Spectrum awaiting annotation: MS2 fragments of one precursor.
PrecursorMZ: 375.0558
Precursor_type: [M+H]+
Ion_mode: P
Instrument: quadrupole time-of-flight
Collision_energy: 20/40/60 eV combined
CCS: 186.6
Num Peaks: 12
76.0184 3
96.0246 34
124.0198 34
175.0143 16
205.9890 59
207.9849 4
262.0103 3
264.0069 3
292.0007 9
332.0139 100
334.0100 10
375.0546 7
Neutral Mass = 374.0483
Precursor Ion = C14H14F3N4OS2+
Fragments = 332.0139 C12H9F3N3OS2+, 292.0007 C12H7FN3OS2+, 205.9890 C7H3F3NOS+
Formula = C14H13F3N4OS2
Groups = amide, tertiary amine, thioether, pyridine, thiazole, trifluoromethyl
Smiles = CN1CCc2nc(NC(=O)c3cccnc3SC(F)(F)F)sc2C1
Name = N-{5-methyl-4H,5H,6H,7H-[1,3]thiazolo[5,4-c]pyridin-2-yl}-2-[(trifluoromethyl)sulfanyl]pyridine-3-carboxamide
